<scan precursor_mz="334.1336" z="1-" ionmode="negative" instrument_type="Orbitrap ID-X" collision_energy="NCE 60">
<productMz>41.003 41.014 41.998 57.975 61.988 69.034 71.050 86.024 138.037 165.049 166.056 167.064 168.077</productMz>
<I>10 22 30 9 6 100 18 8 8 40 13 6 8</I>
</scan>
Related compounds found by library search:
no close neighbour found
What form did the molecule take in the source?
[M-H]-
Candidate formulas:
C8H24ClFN7O2P (+2.1 ppm), C15H21N5O2S (-2.1 ppm), C17H22ClN3O2 (+2.5 ppm), C16H27Cl2NO2 (-3.0 ppm); 23 CHNOPSFCl formulas within 5 ppm
Based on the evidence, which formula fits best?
C15H21N5O2S
Please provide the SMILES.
NC(=O)C1(O)CCN(c2nn3cc(C4CCCC4)nc3s2)CC1
